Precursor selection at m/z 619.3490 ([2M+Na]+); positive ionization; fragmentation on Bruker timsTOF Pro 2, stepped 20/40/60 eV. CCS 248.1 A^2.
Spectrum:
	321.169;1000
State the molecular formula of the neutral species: C17H22N4O
Major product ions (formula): 321.169 C17H22N4NaO+
